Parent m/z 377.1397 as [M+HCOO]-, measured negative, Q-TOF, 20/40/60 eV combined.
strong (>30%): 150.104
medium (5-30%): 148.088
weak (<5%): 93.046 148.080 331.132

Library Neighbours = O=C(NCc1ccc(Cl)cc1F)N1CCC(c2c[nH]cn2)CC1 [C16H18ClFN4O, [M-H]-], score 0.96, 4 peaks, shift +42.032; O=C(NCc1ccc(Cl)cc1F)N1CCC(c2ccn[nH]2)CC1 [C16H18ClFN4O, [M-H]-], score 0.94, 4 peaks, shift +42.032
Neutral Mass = 332.1404
Candidate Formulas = C17H21ClN4O (+3.3 ppm), C17H29ClS2 (+4.7 ppm), C13H27F2O3PS (+8.5 ppm); 57 CHNOPSFCl formulas within 10 ppm
Formula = C17H21ClN4O
Precursor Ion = C18H22ClN4O3-
Fragments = 331.132 C17H20ClN4O-; 150.104 C8H12N3-; 148.088 C8H10N3-
Groups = urea; benzene ring; piperidine; pyrazole; aryl chloride
Name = N-[(5-chloro-2-methylphenyl)methyl]-4-(1H-pyrazol-5-yl)piperidine-1-carboxamide
Smiles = Cc1ccc(Cl)cc1CNC(=O)N1CCC(c2ccn[nH]2)CC1
